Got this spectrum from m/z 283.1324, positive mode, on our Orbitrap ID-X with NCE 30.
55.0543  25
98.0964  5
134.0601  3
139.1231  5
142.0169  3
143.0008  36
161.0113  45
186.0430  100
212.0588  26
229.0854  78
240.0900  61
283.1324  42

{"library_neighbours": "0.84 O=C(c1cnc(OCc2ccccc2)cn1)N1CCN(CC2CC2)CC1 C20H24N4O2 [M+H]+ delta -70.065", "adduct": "[M+H]+", "candidate_formulas": "C10H22N2O5S (+0.6 ppm), C13H19ClN4O (+1.4 ppm), C13H18F4O2 (+2.9 ppm), C11H18N6OS (-4.1 ppm), C13H21F3OS (-5.0 ppm); 14 CHNOPSFCl formulas within 5 ppm", "formula": "C13H19ClN4O", "precursor_ion": "C13H20ClN4O+"}
